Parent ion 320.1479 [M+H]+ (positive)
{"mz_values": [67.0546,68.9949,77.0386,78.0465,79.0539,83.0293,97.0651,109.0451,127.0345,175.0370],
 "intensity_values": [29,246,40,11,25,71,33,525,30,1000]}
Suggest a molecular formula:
C15H20F3NO3
Which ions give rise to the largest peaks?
175.0370 C8H6F3O+, 97.0651 C6H9O+, 77.0386 C6H5+, 68.9949 CF3+
RDBE:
5
Structure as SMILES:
CN(Cc1ccc(OC(F)(F)F)cc1)C1(CO)CCOCC1
Which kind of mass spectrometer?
Bruker timsTOF Pro 2
CE:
60 eV
CCS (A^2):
171.1
